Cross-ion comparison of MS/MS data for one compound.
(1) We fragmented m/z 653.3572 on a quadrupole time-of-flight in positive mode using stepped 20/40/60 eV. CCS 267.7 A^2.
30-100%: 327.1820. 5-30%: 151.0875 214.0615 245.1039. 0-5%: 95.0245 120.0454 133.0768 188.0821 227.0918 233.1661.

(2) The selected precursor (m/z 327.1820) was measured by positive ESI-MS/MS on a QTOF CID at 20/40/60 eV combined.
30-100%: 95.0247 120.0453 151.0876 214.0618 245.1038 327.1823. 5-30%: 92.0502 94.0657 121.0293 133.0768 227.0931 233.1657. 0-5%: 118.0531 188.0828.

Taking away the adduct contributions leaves 326.1750 from 653.3572 as [2M+H]+, 326.1747 from 327.1820 as [M+H]+.
{"formula": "C18H22N4O2", "fragments": "from the [M+H]+ precursor, 245.1038 C12H13N4O2+, 214.0618 C11H8N3O2+, 151.0876 C8H11N2O+, 120.0453 C7H6NO+, 95.0247 C4H3N2O+", "smiles": "CN(C(=O)c1ccc(NC(=O)c2cc[nH]n2)cc1)C1CCCCC1"}
